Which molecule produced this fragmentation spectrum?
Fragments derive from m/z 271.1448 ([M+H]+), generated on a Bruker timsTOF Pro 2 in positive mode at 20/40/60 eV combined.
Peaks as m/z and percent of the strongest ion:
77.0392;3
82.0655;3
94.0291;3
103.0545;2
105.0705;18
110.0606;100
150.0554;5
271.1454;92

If [M+H]+ is correct, the neutral compound is 271.1448 - 1.0073 = 270.1375 Da.
At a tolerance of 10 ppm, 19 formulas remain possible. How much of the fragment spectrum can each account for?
C13H19FN2O3 -1.7 ppm, 100%
C16H18N2O2 +2.6 ppm, 100%
C13H22N2O2S -9.9 ppm, 100%
Tied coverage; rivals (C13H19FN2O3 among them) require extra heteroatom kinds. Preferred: C16H18N2O2, +2.6 ppm, RDBE 9.
The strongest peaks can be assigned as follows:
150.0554 C8H8NO2+, loss of C8H11N
110.0606 C6H8NO+, loss of C10H11NO
105.0705 C8H9+, loss of C8H10N2O2
82.0655 C5H8N+, loss of C11H11NO2
Each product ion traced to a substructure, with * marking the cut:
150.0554 *C(=O)COc1ccc(C)nc1
110.0606 *Oc1ccc(C)nc1
105.0705 *Cc1ccccc1C
Our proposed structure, Cc1ccc(OCC(=O)NCc2ccccc2C)cn1, matches the formula C16H18N2O2.
